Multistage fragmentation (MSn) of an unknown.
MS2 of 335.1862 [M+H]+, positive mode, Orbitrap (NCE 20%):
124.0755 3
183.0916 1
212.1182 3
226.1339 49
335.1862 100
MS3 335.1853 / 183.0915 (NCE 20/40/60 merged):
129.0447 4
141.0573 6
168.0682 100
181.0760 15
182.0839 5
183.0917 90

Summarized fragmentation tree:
C20H23N4O+, minus C8H12N2O gives C12H11N2+
FORMULA	C20H22N4O
SMILES	c1cnc2nc(C3CCN(Cc4cc(C5CC5)on4)CC3)ccc2c1
